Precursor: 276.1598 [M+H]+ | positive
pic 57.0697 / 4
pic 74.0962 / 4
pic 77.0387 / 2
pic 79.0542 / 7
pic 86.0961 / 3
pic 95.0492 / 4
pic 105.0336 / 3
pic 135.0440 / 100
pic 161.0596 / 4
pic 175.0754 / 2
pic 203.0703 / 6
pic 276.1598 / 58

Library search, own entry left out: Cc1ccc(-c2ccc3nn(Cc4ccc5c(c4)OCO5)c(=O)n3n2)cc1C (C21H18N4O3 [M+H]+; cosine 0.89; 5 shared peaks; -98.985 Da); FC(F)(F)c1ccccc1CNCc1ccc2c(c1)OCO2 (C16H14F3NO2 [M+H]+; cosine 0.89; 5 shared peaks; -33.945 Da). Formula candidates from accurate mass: C9H21N7OS (-1.1 ppm), C16H21NO3 (+1.4 ppm), C14H23F2NS (+2.2 ppm), C13H22FNO4 (-2.8 ppm), C11H22ClN5O (+4.5 ppm). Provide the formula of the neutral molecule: C16H21NO3. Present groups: amide; benzene ring. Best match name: 4,5-Dihydropiperlonguminine. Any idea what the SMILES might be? CC(C)CNC(=O)C=CCCc1ccc2c(c1)OCO2. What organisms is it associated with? Piper tuberculatum, Piper swartzianum, Zanthoxylum monophyllum, Zanthoxylum gilletii, among others. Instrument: Orbitrap ID-X. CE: stepped or merged NCE 20/30/60.
